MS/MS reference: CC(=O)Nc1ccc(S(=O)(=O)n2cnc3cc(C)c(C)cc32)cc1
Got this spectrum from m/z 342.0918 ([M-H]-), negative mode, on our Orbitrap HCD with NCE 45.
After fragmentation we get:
faint:
94.0292 134.0240 136.0396
moderate:
122.0241 197.0143
intense:
133.0525 145.0763 149.0474
